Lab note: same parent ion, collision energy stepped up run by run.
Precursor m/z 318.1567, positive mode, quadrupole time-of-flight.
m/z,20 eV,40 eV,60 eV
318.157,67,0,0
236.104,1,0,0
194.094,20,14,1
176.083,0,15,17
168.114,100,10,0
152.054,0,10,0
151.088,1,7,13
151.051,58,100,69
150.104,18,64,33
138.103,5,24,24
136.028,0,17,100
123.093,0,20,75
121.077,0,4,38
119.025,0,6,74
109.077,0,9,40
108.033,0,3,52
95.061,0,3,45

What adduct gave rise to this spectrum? [M+H]+. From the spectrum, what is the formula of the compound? C15H19N5O3. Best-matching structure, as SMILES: C1(c2nccn2C)OCCC1NC(=O)Nc1ccc(OC)nc1.
